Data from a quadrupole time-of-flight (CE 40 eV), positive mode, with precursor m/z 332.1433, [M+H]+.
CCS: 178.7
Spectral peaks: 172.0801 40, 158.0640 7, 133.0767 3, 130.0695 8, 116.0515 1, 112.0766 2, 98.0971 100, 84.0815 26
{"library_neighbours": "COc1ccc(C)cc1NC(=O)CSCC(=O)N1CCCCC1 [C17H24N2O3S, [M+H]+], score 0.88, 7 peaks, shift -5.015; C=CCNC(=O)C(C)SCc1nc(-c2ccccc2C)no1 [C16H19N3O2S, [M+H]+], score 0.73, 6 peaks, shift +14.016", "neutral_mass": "331.1354", "formula": "C17H21N3O2S", "precursor_ion": "C17H22N3O2S+", "diagnostic_ions": "84.0815 = tetrahydropyridinium (piperidine type)", "smiles": "Cc1ccccc1-c1noc(CSCC(=O)N2CCCCC2)n1"}
